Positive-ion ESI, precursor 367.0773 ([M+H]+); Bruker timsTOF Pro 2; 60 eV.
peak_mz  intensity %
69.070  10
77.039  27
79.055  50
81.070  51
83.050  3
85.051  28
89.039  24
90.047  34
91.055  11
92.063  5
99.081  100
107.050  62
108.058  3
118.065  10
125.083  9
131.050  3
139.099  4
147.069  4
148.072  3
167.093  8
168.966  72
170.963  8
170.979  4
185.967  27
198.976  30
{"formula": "C15H19BrN4O2", "fragments": "198.976 C8H8BrO+, 168.966 C7H6Br+, 107.050 C7H7O+, 99.081 C6H11O+, 90.047 C7H6+, 85.051 C2H5N4+, 81.070 C6H9+, 79.055 C6H7+", "groups": "benzene ring, aryl bromide", "smiles": "Cc1cc(Br)ccc1OCc1nnnn1CC1CCOCC1"}
